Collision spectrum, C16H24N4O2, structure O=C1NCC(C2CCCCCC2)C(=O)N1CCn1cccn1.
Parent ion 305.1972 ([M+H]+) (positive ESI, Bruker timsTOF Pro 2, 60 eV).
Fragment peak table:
109.1020:8[C8H13+] 99.0558:12[C4H7N2O+] 98.0607:15[C5H8NO+] 91.0550:8[C7H7+] 81.0707:100[C6H9+] 79.0550:39[C6H7+] 77.0393:8[C6H5+] 67.0550:11[C5H7+]
CCS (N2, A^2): 174.2
